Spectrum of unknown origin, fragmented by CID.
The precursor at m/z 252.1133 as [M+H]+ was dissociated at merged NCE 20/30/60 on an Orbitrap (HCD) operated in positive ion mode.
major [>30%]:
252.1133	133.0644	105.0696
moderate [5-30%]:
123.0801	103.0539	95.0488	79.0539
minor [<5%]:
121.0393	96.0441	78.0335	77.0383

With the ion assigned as [M+H]+, the free molecule has mass 252.1133 - 1.0073 = 251.1060.
Accurate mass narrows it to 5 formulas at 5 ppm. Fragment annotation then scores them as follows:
C7H15ClFN7 -0.5 ppm, 43%
C15H13N3O +0.6 ppm, 100%
C7H14F5N3O +1.3 ppm, 33%
C12H14FN3O2 -3.9 ppm, 100%
Equal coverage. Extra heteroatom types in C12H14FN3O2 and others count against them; C15H13N3O stands (+0.6 ppm, RDBE 11).
Key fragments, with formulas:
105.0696 C8H9+, loss of C7H5N3O
103.0539 C8H7+, loss of C7H7N3O
Matched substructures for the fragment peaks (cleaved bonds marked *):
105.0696 *c1cc(C)ccc1C
103.0539 *c1cc(C)ccc1C
Answer: C15H13N3O, Cc1ccc(C)c(-c2nc(-c3ccccn3)no2)c1
